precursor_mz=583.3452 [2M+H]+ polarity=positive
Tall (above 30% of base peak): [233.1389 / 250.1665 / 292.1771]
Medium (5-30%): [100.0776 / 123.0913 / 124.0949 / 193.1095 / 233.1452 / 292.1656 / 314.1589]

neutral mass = 291.1695
formula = C14H21N5O2
precursor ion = C28H43N10O4+
smiles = CC(=O)NC(C)(C)c1noc(C(C)c2c(C)n[nH]c2C)n1
instrument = Bruker timsTOF Pro 2
collision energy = 40 eV
ccs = 232.9
